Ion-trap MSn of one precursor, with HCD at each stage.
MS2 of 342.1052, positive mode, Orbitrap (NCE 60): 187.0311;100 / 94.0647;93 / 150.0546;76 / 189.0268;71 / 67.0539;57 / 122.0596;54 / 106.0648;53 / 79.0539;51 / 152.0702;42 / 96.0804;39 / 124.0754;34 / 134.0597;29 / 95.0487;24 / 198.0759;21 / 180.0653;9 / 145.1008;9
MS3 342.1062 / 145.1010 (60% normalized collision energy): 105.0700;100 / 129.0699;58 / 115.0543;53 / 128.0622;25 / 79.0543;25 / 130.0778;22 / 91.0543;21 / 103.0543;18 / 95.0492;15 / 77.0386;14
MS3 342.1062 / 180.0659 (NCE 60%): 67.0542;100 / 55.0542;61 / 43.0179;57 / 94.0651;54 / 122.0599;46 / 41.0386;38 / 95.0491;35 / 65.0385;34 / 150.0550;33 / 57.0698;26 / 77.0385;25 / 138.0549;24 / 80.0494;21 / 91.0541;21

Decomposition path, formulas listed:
C15H15F3N3O3+, minus C6H5F3N2 gives C9H10NO3+
1. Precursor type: [M+H]+
2. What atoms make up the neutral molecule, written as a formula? C15H14F3N3O3
3. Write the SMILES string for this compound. O=C(Nc1ccc(C(F)(F)F)nc1)c1coc(C2CCOCC2)n1
